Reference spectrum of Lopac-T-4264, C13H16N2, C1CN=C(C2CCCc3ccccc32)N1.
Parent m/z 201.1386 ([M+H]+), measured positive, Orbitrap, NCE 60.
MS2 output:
Ion m/z	RelativeIntensity
201.1391	0.067
131.0855	1.000
129.0699	0.144
116.0621	0.111
115.0543	0.032
91.0541	0.798
71.0602	0.516
44.0494	0.166
